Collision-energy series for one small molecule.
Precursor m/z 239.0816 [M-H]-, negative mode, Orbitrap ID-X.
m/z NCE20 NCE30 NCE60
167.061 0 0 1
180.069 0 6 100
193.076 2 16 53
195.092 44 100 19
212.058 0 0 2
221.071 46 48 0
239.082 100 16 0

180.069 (C12H8N2-) becomes the base peak at high energy, while 239.082 (C14H11N2O2-) holds that role at low energy.
FORMULA	C14H12N2O2
NAME	3-(9H-pyrido(3,4-b)indol-1-yl)propanoic acid
SMILES	O=C(O)CCc1nccc2c1[nH]c1ccccc12
